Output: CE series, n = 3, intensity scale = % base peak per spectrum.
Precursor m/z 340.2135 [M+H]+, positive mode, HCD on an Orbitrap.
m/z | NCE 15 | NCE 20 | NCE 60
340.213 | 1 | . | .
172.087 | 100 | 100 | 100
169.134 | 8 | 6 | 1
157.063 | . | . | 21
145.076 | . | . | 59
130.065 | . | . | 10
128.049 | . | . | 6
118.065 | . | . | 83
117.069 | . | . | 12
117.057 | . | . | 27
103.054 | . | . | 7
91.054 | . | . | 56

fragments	172.087 C10H10N3+; 157.063 C9H7N3+; 130.065 C9H8N+; 118.065 C8H8N+; 117.069 C9H9+; 117.057 C8H7N+; 91.054 C7H7+
formula	C19H25N5O
smiles	CC(NCCCC1(C#N)CCOCC1)c1ccc(-n2cncn2)cc1
